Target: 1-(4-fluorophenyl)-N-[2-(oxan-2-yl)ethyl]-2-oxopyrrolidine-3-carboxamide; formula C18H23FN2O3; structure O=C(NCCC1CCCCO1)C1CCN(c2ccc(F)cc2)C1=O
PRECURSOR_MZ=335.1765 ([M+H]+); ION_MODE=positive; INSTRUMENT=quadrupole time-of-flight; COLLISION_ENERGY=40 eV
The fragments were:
(67.0543,7);
(71.0491,7);
(95.0854,21);
(113.0957,4);
(150.0718,5);
(178.0667,63);
(205.0777,10);
(206.0616,100)
